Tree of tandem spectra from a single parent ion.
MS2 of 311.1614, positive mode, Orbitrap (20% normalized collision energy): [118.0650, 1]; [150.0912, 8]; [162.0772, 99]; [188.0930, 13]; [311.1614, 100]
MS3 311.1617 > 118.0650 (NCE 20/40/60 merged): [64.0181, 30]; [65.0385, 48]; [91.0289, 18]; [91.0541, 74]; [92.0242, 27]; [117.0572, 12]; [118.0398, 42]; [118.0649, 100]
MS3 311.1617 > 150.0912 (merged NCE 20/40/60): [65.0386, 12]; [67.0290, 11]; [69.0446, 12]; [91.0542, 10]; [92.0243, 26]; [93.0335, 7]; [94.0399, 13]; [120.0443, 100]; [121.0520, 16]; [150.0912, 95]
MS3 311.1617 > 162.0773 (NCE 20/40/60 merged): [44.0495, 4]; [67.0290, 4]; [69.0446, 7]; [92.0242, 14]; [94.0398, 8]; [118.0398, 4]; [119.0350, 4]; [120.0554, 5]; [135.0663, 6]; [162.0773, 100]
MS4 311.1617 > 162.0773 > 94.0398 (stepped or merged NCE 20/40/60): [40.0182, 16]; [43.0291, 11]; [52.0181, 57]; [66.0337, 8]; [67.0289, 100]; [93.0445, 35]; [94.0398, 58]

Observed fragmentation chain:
C16H19N6O+ -(C8H11N5O)-> C8H8N+
C16H19N6O+ -(C7H7N5)-> C9H12NO+
C16H19N6O+ -(C9H11NO)-> C7H8N5+ -(C3H4N2)-> C4H4N3+
1. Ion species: [M+H]+
2. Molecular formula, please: C16H18N6O
3. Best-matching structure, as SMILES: COc1ccccc1N1CCN(c2ncc(C#N)c(N)n2)CC1
